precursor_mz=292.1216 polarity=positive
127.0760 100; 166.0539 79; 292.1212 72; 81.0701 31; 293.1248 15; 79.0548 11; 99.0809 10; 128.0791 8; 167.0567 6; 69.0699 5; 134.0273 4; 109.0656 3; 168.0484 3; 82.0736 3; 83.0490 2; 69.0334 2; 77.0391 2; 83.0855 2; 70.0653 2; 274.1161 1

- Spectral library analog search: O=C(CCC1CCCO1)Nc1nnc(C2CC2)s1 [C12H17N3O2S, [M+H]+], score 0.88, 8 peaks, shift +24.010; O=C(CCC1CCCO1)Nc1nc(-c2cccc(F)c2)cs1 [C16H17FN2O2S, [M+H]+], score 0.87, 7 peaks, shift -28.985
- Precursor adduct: [M+H]+
- Enter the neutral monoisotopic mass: 291.1140
- Based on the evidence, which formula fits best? C12H21NO5S
- Any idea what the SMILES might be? COC1CS(=O)(=O)CC1NC(=O)C1CCOC(C)C1
- Instrument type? Bruker timsTOF Pro 2
- Energy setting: stepped 20/40/60 eV
- CCS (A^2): 163.0
